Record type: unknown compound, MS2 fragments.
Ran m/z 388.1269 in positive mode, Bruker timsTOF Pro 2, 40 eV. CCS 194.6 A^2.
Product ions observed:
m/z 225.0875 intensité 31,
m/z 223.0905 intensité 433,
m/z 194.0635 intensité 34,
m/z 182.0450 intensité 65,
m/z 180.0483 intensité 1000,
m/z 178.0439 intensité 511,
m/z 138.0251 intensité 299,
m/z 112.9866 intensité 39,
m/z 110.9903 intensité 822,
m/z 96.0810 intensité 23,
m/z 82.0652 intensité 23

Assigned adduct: [M+H]+. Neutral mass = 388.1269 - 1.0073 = 387.1196 Da.
Accurate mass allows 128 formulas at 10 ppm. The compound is C18H21N5OS2 (+2.3 ppm, 11 rings plus double bonds).
Breaking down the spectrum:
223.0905 C11H15N2OS+, loss of C7H7N3S
194.0635 C10H12NOS+, loss of C8H10N4S
180.0483 C9H10NOS+, loss of C9H12N4S
178.0439 C8H8N3S+, loss of C10H14N2OS
138.0251 C6H6N2S+, loss of C12H16N3OS
110.9903 C5H3OS+, loss of C13H19N5S
Structural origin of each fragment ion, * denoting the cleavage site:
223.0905 *CN1CCC(NC(=O)c2ccsc2)CC1
194.0635 *CCC(CC*)NC(=O)c1ccsc1
178.0439 *Cc1nc(-c2cnn(C)c2)cs1
110.9903 *C(=O)c1ccsc1
In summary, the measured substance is Cn1cc(-c2csc(CN3CCC(NC(=O)c4ccsc4)CC3)n2)cn1, of composition C18H21N5OS2.
